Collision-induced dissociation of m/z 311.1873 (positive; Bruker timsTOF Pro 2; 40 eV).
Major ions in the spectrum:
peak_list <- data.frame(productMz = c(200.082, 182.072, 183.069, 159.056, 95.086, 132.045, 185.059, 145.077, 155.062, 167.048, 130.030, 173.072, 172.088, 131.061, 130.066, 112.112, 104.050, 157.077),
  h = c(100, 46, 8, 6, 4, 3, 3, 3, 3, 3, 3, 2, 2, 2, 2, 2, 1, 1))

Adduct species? [M+H]+
Formula: C18H22N4O
Which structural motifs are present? urea, benzene ring, pyrrolidine, pyrazole
Which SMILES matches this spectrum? Cn1cc(NC(=O)N2CCC3(CCC3)C2)c(-c2ccccc2)n1
